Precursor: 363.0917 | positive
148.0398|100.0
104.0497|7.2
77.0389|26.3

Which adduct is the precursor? [M+H]+
Which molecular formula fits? C18H16ClFN2O3
Determine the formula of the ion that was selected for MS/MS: C18H17ClFN2O3+
Major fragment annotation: 148.0398 C8H6NO2+, 104.0497 C7H6N+, 77.0389 C6H5+
Fragment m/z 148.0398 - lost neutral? C10H11ClFNO
Top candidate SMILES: CC(C)N(C(=O)Cn1c(=O)oc2ccccc21)c1ccc(F)cc1Cl
Can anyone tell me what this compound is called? N-(2-chloro-4-fluorophenyl)-2-(2-oxo-2,3-dihydro-1,3-benzoxazol-3-yl)-N-(propan-2-yl)acetamide
Instrument: Bruker timsTOF Pro 2
CE: 40 eV
Collision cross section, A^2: 174.7
